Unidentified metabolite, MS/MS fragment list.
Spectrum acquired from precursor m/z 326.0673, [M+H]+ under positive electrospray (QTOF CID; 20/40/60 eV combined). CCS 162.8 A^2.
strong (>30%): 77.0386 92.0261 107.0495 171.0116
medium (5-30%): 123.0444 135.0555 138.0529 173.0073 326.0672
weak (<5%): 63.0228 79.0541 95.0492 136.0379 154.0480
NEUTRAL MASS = 325.0596
DIAGNOSTIC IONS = 77.0386 = phenyl
FORMULA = C12H14F3NO4S
GROUPS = alcohol, methoxy, sulfonamide, benzene ring, pyrrolidine, trifluoromethyl
SMILES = COc1ccc(S(=O)(=O)N2CCC(O)(C(F)(F)F)C2)cc1
